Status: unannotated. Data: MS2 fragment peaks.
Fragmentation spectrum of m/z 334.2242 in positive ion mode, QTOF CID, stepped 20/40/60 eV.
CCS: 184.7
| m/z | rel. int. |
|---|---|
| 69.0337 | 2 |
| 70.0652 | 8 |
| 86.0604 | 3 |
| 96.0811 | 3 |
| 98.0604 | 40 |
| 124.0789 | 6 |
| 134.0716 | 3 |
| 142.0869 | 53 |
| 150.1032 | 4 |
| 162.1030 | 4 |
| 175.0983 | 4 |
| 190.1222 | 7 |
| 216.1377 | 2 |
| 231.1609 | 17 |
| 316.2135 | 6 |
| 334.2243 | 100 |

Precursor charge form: [M+H]+
Elemental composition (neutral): C17H27N5O2
Inferred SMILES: O=C1CCCN1CC(O)CN1CCN(c2cc(C3CC3)n[nH]2)CC1
